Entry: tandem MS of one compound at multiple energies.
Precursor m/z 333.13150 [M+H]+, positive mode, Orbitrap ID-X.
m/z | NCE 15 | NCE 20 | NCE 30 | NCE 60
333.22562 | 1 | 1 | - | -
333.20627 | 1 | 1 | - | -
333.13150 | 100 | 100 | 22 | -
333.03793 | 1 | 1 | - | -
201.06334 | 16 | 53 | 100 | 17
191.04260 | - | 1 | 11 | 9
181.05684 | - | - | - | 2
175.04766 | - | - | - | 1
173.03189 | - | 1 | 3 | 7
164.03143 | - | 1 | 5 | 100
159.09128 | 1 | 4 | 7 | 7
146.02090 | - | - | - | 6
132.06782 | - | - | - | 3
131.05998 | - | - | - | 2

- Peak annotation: 201.06334 C9H8F3N2+
- Elemental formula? C17H15F3N4
- Top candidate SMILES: c1ccc2nc(C)n(C3CN(c4cc(C(F)(F)F)ccn4)C3)c2c1
